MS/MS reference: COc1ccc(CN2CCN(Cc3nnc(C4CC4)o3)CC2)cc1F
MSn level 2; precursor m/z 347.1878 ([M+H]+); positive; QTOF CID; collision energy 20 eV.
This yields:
97.077 ... 0.03, 99.093 ... 0.25, 139.056 ... 0.91, 207.125 ... 0.05, 237.140 ... 1.00, 347.188 ... 0.66
CCS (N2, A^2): 182.6
